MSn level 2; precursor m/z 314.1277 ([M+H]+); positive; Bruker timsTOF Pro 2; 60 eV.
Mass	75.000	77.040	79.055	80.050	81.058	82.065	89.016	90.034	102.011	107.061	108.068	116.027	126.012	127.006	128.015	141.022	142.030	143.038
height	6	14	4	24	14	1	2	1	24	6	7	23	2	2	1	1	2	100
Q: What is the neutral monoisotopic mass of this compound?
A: 313.1193
Q: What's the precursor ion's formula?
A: C14H21ClN3O3+
Q: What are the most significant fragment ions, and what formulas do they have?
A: 143.038 C6H8ClN2+, 108.068 C6H8N2+, 107.061 C6H7N2+, 81.058 C5H7N+, 80.050 C5H6N+, 79.055 C6H7+, 77.040 C6H5+
Q: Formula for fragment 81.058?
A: C5H7N+
Q: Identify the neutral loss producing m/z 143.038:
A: C8H13NO3
Q: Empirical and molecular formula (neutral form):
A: C14H20ClN3O3
Q: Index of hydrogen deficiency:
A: 6
Q: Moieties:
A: carboxylic acid; amide; pyrazole; aryl chloride
Q: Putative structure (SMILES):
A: Cc1nn(CC(=O)N(CC(C)C(=O)O)C2CC2)c(C)c1Cl
